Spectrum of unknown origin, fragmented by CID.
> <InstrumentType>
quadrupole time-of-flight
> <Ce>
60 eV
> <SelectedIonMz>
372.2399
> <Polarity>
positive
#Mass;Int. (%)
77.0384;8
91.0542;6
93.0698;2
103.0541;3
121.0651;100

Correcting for [M+H]+, the parent compound comes out at 372.2399 - 1.0073 = 371.2326 Da.
Got 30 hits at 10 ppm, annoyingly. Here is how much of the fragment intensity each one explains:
C20H29N5O2 +1.3 ppm, 100%
C15H30ClN9 +3.6 ppm, 100%
C25H29N3 -9.5 ppm, 100%
C25H29N3 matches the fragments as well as C20H29N5O2; still, the formula is C20H29N5O2 (+1.3 ppm, RDBE 9).
Assigned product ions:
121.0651 C8H9O+, loss of C12H21N5O
91.0542 C7H7+, loss of C13H23N5O2; benzyl/tropylium
77.0384 C6H5+, loss of C14H25N5O2; phenyl
Which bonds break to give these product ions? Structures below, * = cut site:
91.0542 *c1ccc(*)c(C)c1
Everything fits n1(CC2CCCN(C(=O)NCc3ccc(OCCC)cc3C)C2)ccnn1, a C20H29N5O2 molecule.
